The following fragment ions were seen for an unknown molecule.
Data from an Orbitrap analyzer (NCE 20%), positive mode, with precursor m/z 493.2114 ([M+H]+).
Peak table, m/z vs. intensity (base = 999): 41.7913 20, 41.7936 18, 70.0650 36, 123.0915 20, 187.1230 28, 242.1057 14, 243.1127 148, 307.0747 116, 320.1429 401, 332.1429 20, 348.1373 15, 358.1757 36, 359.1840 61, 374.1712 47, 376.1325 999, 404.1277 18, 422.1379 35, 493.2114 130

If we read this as [M+H]+, the neutral should be 493.2114 - 1.0073 = 492.2041 Da.
Of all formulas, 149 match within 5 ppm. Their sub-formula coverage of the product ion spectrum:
C17H31ClFN10O2P -0.1 ppm, 96%
C23H32N4O6S -0.3 ppm, 98%
C25H29N6O3P +0.5 ppm, 95%
C21H26F2N8O4 -0.8 ppm, 96%
C23H29F5N2O4 -1.3 ppm, 95%
Both C23H32N4O6S and C21H26F2N8O4 annotate the same product ions, yet the formula is C23H32N4O6S (-0.3 ppm, RDBE 10).
Interpretation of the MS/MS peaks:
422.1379 C19H24N3O6S+, loss of pyrrolidine (C4H9N)
376.1325 C18H22N3O4S+, loss of C5H11NO2
358.1757 C19H24N3O4+, loss of C4H9NO2S
320.1429 C16H22N3O2S+, loss of C7H11NO4
307.0747 C14H15N2O4S+, loss of C9H18N2O2
243.1127 C14H15N2O2+, loss of C9H18N2O4S
70.0650 C4H8N+, loss of C19H25N3O6S; pyrrolinium (proline/pyrrolidine immonium)
Q: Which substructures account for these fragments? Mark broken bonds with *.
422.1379 *S(=O)(=O)c1ccc2c(c1)N(CC(=O)NCC1COCCO1)C(=O)C1CCCCN21
376.1325 *C(=O)CN1C(=O)C2CCCCN2c2ccc(S(=O)(=O)N3CCCC3)cc21
358.1757 *c1ccc2c(c1)N(CC(=O)NCC1COCCO1)C(=O)C1CCCCN21
307.0747 *C(=O)CN1C(=O)C2CCCCN2c2ccc(S(*)(=O)=O)cc21
We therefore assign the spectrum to O=C(CN1C(=O)C2CCCCN2c2ccc(S(=O)(=O)N3CCCC3)cc21)NCC1COCCO1, a compound of formula C23H32N4O6S.
